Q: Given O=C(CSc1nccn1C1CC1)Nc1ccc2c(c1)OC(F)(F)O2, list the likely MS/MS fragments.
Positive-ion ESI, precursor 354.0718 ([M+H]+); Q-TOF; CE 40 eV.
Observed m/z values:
tall [over 30%] at m/z 153.0487, 181.0435 [C8H9N2OS+].
medium [5 to 30%] at m/z 125.0173 [C5H5N2S+], 111.0017, 119.0609, 139.0329 [C6H7N2S+], 107.0607 [C6H7N2+], 120.0683.
